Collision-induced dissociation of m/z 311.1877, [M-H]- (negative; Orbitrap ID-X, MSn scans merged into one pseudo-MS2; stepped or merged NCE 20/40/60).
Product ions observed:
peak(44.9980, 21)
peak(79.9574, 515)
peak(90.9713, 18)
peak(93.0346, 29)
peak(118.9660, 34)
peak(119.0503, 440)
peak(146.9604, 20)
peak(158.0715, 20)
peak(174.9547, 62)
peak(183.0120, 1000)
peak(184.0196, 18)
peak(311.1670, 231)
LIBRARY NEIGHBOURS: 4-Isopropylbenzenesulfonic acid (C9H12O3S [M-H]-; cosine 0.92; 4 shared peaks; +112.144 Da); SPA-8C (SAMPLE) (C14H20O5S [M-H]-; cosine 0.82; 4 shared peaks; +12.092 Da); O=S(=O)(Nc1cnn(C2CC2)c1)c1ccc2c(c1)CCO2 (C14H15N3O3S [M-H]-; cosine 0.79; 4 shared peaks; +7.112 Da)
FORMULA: C18H24N4O
RDBE: 9
SMILES: Cc1ccc2ncnc(NC3CCN(C4CCOC4)CC3)c2c1
NAME: 6-methyl-N-[1-(oxolan-3-yl)piperidin-4-yl]quinazolin-4-amine
